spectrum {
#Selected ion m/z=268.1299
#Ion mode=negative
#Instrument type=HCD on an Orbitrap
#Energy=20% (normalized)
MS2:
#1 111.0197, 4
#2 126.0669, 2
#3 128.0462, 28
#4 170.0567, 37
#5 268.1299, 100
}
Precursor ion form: [M-H]-
Based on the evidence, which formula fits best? C12H19N3O4
Anyone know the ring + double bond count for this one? 5
Report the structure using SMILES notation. n1c(CCNC(=O)CC2(O)CCCCC2)[nH]oc1=O
